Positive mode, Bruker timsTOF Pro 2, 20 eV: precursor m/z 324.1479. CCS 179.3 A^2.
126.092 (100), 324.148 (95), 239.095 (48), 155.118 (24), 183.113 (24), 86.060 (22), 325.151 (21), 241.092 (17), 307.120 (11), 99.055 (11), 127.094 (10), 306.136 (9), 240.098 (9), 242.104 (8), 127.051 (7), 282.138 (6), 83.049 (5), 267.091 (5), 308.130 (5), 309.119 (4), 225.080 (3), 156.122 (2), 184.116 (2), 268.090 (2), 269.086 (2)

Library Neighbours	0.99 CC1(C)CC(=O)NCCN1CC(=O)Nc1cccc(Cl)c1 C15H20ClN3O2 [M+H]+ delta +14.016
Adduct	[M+H]+
Candidate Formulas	C9H22ClN9S (-0.4 ppm), C16H22ClN3O2 (+1.8 ppm), C12H20F3N5S (+4.6 ppm), C19H18FN3O (-8.6 ppm); 35 CHNOPSFCl formulas within 10 ppm
Formula	C16H22ClN3O2
Fragments	239.095 C12H16ClN2O+, 155.118 C8H15N2O+, 126.092 C7H12NO+
Groups	amide, lactam, tertiary amine, benzene ring, aryl chloride
Smiles	Cc1cc(Cl)ccc1NC(=O)CN1CCNC(=O)CC1(C)C
